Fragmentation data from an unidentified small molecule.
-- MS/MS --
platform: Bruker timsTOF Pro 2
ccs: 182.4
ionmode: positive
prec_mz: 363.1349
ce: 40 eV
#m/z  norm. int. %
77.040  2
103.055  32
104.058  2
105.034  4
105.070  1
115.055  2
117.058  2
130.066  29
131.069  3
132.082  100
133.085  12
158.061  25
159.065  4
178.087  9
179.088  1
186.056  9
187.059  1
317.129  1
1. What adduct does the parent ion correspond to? [M+H]+
2. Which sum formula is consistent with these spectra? C21H18N2O4
3. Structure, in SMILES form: O=C(O)C1Cc2ccccc2CN1C(=O)Cc1coc(-c2ccccc2)n1
